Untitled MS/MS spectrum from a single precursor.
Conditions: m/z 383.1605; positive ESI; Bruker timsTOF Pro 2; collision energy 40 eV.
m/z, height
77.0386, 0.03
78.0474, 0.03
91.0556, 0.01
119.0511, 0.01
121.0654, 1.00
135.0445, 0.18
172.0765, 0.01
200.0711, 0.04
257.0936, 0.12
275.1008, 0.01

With [M+H]+ as the ion type, we get M = 383.1605 - 1.0073 = 382.1532.
Accurate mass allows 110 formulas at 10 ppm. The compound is C21H22N2O5 (+0.9 ppm, 12 rings plus double bonds).
Peak-by-peak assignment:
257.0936 C14H13N2O3+, loss of C7H10O2
200.0711 C12H10NO2+, loss of C9H13NO3
135.0445 C8H7O2+, loss of C13H16N2O3
121.0654 C8H9O+, loss of C13H14N2O4; methoxybenzyl
77.0386 C6H5+, loss of C15H18N2O5; phenyl
It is 3-[({1-[(4-methoxyphenyl)methyl]-5-oxopyrrolidin-3-yl}formamido)methyl]benzoic acid, C21H22N2O5; SMILES string COc1ccc(CN2CC(C(=O)NCc3cccc(C(=O)O)c3)CC2=O)cc1.
